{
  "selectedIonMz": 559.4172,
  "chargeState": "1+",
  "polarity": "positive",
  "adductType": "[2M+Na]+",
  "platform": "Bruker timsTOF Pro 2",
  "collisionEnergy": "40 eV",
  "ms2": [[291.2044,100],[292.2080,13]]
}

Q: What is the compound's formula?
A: C15H28N2O2
